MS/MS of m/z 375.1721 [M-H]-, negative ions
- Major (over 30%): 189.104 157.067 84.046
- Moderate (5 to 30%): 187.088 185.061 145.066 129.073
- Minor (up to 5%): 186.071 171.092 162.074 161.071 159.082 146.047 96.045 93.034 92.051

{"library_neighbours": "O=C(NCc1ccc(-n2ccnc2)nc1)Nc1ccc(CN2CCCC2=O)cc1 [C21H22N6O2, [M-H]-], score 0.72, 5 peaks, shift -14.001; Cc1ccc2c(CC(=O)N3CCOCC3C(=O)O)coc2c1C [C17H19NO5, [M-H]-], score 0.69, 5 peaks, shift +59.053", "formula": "C23H24N2O3", "precursor_ion": "C23H23N2O3-", "rdbe": "13", "smiles": "Cc1ccc2c(CC(=O)Nc3cccc(CN4CCCC4=O)c3)coc2c1C", "instrument": "Bruker timsTOF Pro 2", "collision_energy": "60 eV", "ccs": "204.5"}
